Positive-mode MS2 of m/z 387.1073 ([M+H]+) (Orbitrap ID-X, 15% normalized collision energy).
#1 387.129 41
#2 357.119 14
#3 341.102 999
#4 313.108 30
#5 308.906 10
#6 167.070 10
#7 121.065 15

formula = C20H18O8
class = Benzenoids > Benzene and substituted derivatives > Biphenyls and derivatives
smiles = COc1cc(-c2ccc(O)cc2)c(OC)c(O)c1C1=CC(=O)OC1CC(=O)O
name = Terphenolide
